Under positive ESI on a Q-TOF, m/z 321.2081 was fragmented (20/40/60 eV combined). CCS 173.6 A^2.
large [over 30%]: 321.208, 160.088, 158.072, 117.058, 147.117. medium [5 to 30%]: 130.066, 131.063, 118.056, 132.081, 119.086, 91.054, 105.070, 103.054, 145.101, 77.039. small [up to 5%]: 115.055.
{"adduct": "[M+H]+", "candidate_formulas": "C17H33FS2 (+0.2 ppm), C20H24N4 (+2.3 ppm), C19H29ClN2 (-3.4 ppm); 18 CHNOPSFCl formulas within 10 ppm", "formula": "C20H24N4", "precursor_ion": "C20H25N4+", "name": "{[3-(pyridin-3-yl)-1H-pyrazol-4-yl]methyl}[2-(2,4,6-trimethylphenyl)ethyl]amine", "smiles": "Cc1cc(C)c(CCNCc2c[nH]nc2-c2cccnc2)c(C)c1"}
